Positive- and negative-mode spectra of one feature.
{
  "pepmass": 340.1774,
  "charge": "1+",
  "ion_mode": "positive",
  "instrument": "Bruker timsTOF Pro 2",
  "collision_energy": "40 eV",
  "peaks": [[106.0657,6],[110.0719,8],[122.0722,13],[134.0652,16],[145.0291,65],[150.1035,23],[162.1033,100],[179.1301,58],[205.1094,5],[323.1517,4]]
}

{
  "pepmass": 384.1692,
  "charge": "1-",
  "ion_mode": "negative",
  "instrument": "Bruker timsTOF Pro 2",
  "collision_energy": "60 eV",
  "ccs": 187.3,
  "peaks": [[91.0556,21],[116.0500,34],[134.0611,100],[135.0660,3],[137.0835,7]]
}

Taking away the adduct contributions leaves 339.1701 from 340.1774 as [M+H]+, 339.1710 from 384.1692 as [M+HCOO]-.
Formula	C18H21N5O2
Fragments	from the [M+H]+ precursor, 179.1301 C9H15N4+; 162.1033 C9H12N3+; 150.1035 C8H12N3+; 145.0291 C9H5O2+; 122.0722 C6H8N3+
Smiles	NC(=O)c1ccc(CC(=O)NCc2nnc(C3CC3)n2C2CC2)cc1
